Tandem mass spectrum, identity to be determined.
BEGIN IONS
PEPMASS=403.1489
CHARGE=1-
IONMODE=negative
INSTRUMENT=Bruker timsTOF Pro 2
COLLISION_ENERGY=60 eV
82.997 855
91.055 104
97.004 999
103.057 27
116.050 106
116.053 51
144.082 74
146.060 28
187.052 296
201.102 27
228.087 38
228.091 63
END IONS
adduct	[M-H]-
formula	C24H24N2O2S
smiles	O=C(NC(Cc1ccccc1)C(=O)NC1CCCc2ccccc21)c1cccs1
